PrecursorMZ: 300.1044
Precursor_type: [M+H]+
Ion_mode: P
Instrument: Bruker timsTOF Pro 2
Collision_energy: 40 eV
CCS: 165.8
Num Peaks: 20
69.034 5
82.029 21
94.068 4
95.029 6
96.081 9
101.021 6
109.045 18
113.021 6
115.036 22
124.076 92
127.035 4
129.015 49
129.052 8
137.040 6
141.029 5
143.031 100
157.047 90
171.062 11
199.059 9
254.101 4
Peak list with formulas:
157.047 C8H7F2O+; 143.031 C7H5F2O+; 129.015 C6H3F2O+; 115.036 C6H5F2+; 82.029 C4H4NO+
Which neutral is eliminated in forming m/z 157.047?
C6H9NO3
Best-fit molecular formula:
C14H15F2NO4
Which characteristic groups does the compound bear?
carboxylic acid, amide, benzene ring, aryl fluoride
Identify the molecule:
1-[4-(2,4-difluorophenoxy)butanamido]cyclopropane-1-carboxylic acid
Identify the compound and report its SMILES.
O=C(CCCOc1ccc(F)cc1F)NC1(C(=O)O)CC1
